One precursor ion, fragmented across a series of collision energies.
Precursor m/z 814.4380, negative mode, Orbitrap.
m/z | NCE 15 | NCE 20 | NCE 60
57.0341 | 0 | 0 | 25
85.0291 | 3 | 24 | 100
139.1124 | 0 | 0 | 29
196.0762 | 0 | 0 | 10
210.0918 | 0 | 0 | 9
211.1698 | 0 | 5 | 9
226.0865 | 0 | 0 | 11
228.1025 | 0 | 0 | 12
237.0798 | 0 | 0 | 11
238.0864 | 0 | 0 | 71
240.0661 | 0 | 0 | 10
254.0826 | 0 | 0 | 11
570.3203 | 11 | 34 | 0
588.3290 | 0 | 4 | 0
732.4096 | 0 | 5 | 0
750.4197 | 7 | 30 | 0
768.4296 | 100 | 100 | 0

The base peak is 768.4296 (C43H62NO11-) when the collision energy is low and 85.0291 (C4H5O2-) when it is high.
1. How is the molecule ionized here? [M+HCOO]-
2. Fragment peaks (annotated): 768.4296 C43H62NO11-; 750.4197 C43H60NO10-; 570.3203 C36H44NO5-; 139.1124 C9H15O-; 85.0291 C4H5O2-; 57.0341 C3H5O-
3. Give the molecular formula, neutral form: C43H63NO11
4. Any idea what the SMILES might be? COC1CC(OC2C(C)=CCC3CC(CC4(CCC(C)C(C5CCCCC5)O4)O3)OC(=O)C3C=C(C)C(=NO)C4OCC(=CC=CC2C)C34O)OC(C)C1O
5. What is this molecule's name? selamectin
